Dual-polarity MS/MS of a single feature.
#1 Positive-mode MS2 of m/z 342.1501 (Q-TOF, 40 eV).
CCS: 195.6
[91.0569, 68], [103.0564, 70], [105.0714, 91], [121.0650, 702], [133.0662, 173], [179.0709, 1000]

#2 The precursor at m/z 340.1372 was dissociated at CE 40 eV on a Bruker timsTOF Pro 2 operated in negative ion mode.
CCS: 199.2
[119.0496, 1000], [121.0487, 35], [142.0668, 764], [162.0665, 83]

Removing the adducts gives 341.1428 from 342.1501 as [M+H]+; 341.1445 from 340.1372 as [M-H]-.
Give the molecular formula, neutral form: C17H21F2NO4. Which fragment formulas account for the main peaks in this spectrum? from the [M-H]- precursor, 142.0668 C10H8N-; 121.0487 C5H7F2O-; 119.0496 C8H7O-. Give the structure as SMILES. CC(NC(=O)C1CCC(F)(F)CC1)c1ccc(OCC(=O)O)cc1.
